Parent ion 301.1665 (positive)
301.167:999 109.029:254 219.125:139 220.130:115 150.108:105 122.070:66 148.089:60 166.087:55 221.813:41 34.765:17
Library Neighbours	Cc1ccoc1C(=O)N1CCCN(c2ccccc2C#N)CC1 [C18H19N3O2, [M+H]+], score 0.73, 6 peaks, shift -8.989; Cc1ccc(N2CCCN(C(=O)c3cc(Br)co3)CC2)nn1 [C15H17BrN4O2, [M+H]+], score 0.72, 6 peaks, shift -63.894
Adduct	[M+H]+
Neutral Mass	300.1586
Candidate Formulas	C16H20N4O2 (+2.0 ppm), C12H25FO7 (+2.6 ppm), C11H20F4N4O (+6.3 ppm), C15H24O6 (+6.4 ppm); 25 CHNOPSFCl formulas within 10 ppm
Formula	C16H20N4O2
Precursor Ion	C16H21N4O2+
Groups	amide, furan
Smiles	Cc1ccc(N2CCCN(C(=O)c3ccc(C)o3)CC2)nn1
Instrument	Bruker timsTOF Pro 2
Collision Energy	stepped 20/40/60 eV
Ccs	235.4
